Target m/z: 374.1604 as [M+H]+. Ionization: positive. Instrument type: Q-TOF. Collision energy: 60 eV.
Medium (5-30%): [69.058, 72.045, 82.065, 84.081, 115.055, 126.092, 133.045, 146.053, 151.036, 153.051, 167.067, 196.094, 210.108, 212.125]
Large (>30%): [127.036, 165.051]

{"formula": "C18H25F2NO3S", "smiles": "CC(C)CS(=O)(=O)CC(=O)N1CCC(Cc2ccc(F)c(F)c2)CC1"}
